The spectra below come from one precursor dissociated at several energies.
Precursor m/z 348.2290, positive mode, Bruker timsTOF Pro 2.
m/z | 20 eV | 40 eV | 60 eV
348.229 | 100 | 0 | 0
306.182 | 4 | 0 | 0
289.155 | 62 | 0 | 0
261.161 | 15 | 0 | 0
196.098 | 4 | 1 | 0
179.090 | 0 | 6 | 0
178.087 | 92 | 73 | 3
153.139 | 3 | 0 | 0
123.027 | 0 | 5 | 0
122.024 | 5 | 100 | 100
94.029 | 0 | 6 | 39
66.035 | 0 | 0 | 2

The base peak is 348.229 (C19H30N3O3+) when the collision energy is low and 122.024 (C6H4NO2+) when it is high.
adduct	[M+H]+
fragments	289.155 C16H21N2O3+; 261.161 C15H21N2O2+; 178.087 C10H12NO2+; 122.024 C6H4NO2+; 94.029 C5H4NO+
formula	C19H29N3O3
smiles	CC(C)N1C(=O)CN(C(=O)c2cccn(CC(C)C)c2=O)CC1(C)C
